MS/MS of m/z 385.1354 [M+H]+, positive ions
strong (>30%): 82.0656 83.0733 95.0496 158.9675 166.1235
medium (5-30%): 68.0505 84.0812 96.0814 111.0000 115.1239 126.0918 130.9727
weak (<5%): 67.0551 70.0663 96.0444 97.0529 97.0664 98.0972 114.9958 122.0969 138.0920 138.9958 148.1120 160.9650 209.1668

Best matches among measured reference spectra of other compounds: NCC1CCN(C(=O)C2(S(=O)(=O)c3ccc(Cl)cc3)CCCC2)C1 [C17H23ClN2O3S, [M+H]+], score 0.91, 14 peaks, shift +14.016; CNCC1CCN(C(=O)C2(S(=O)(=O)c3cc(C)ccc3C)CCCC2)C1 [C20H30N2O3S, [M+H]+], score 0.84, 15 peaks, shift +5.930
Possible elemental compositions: C17H17FN8S (+0.1 ppm), C18H25ClN2O3S (+1.8 ppm), C14H21FN8S2 (-8.7 ppm); 134 CHNOPSFCl formulas within 10 ppm
Top-ranked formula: C18H25ClN2O3S
Determine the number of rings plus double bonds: 7
Canonical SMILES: CNCC1CCN(C(=O)C2(S(=O)(=O)c3ccc(Cl)cc3)CCCC2)C1
Instrument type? Bruker timsTOF Pro 2
Collision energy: 60 eV
Collision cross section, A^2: 184.0
